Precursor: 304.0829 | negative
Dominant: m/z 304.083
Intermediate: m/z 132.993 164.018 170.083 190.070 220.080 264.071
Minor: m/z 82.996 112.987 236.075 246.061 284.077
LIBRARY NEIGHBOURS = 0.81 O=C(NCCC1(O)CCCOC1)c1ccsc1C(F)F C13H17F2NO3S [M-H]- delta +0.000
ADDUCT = [M-H]-
NEUTRAL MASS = 305.0897
CANDIDATE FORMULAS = C13H17F2NO3S (+1.5 ppm), C10H22Cl2FN3S (+2.0 ppm), C8H20NO9P (+8.6 ppm); 47 CHNOPSFCl formulas within 10 ppm
FORMULA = C13H17F2NO3S
NEUTRAL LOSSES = FH (hydrogen fluoride) to 284.077
GROUPS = amide; alcohol; thiophene
SMILES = O=C(NCCC1(O)CCOCC1)c1ccsc1C(F)F
INSTRUMENT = Bruker timsTOF Pro 2
COLLISION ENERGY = 20 eV
CCS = 167.2
